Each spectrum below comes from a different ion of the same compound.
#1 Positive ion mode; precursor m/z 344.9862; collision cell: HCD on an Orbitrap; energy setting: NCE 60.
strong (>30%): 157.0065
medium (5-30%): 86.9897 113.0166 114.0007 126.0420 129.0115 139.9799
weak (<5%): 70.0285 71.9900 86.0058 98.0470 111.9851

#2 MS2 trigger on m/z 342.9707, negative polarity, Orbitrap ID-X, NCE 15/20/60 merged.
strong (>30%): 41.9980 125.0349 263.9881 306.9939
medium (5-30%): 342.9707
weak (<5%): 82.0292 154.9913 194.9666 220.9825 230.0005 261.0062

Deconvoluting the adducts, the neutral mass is 343.9789 from 344.9862 as [M+H]+; 343.9780 from 342.9707 as [M-H]-.
FORMULA: C13H10Cl2N2O3S
FRAGMENTS: from the [M-H]- precursor, 306.9939 C13H8ClN2O3S-, 194.9666 C9H4ClOS-, 125.0349 C5H5N2O2-, 41.9980 CNO-
SMILES: O=C(CSCc1cc(=O)[nH]c(=O)[nH]1)c1ccc(Cl)cc1Cl
